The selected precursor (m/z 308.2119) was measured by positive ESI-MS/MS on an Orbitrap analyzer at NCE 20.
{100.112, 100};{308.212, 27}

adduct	[M+H]+
formula	C20H25N3
smiles	CCN(CC)CCn1c(Cc2ccccc2)nc2ccccc21
name	RL4C6UA9R2
